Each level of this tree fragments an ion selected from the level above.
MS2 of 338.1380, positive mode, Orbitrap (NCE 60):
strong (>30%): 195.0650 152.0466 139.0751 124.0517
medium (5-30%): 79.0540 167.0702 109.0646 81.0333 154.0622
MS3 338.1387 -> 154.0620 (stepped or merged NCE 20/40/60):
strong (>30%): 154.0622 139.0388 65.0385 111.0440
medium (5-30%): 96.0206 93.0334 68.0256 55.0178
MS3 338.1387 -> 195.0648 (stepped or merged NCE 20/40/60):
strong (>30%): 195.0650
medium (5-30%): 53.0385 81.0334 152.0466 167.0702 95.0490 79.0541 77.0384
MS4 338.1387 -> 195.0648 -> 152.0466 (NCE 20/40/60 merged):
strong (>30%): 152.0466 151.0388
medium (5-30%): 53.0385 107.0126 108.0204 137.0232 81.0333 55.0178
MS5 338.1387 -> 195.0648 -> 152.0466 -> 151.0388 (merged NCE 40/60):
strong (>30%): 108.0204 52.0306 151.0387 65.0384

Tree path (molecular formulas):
C20H20NO4+ -(C12H10NO)-> C8H10O3+
C20H20NO4+ -(C10H9N)-> C10H11O4+ -(C2H3O)-> C8H8O3+ -(H)-> C8H7O3+
{"adduct": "[M+H]+", "formula": "C20H19NO4", "name": "3,4,5-trimethoxy-N-(2-naphthyl)benzamide", "smiles": "c1c(NC(=O)c2cc(OC)c(OC)c(OC)c2)ccc2ccccc12"}
